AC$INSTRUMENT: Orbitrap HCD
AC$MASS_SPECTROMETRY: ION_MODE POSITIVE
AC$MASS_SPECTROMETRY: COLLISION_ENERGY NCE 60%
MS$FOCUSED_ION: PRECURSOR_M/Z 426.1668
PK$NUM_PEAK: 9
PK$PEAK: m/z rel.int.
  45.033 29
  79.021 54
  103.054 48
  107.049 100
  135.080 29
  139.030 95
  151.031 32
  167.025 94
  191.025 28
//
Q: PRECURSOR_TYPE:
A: [M+NH4]+
Q: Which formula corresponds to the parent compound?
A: C21H25ClO6
Q: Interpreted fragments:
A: 167.025 C9H8ClO+; 151.031 C9H8Cl+; 139.030 C8H8Cl+; 107.049 C7H7O+; 103.054 C8H7+
Q: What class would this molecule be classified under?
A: Carbohydrates and carbohydrate conjugates
Q: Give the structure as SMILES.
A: CCOc1ccc(Cc2cc(C3OC(CO)C(O)C(O)C3O)ccc2Cl)cc1
Q: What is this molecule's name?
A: Dapagliflozin
